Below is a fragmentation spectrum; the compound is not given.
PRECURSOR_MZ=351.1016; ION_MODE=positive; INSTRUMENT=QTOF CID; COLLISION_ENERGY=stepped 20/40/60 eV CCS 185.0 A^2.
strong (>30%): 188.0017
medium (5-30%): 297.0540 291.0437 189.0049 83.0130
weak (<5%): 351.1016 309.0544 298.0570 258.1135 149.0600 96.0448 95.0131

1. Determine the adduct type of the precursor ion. [M+H]+
2. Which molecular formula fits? C16H18N2O5S
3. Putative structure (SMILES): CNS(=O)(=O)c1cc(C(=O)Nc2ccccc2OCC2CC2)co1
